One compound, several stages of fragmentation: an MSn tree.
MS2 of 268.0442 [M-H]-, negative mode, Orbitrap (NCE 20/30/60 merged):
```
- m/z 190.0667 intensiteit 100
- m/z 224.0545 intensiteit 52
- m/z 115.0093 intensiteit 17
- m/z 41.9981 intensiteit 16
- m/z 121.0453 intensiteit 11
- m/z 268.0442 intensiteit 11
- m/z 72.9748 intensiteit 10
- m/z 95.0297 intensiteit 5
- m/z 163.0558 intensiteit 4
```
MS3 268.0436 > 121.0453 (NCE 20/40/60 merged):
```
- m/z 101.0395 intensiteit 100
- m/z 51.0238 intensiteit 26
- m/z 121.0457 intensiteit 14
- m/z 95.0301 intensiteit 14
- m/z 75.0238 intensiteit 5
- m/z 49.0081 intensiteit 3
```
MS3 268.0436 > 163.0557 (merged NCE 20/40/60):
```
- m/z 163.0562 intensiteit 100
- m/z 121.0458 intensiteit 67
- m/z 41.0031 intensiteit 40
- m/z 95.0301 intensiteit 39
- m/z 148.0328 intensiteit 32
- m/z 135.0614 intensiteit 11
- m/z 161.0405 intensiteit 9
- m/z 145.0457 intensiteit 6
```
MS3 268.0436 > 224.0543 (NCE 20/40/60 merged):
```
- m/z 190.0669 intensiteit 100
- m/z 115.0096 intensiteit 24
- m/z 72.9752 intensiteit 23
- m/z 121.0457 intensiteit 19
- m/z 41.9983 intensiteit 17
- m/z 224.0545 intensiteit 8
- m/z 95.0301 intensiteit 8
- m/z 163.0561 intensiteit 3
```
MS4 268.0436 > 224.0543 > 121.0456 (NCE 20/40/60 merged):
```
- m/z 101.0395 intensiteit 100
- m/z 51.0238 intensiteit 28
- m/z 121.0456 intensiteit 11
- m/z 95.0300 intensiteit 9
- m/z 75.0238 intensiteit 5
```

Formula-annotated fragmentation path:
C12H11FNO3S- -(C4H5NO3S)-> C8H6F-
C12H11FNO3S- -(C2H3NO2S)-> C10H8FO-
C12H11FNO3S- -(CO2)-> C11H11FNOS- -(C3H5NOS)-> C8H6F-
Neutral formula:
C12H12FNO3S
Molecular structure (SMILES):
O=C(O)C1CSC(Cc2ccc(F)cc2)C(=O)N1
What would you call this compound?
6-(4-fluorobenzyl)-5-oxothiomorpholine-3-carboxylic acid
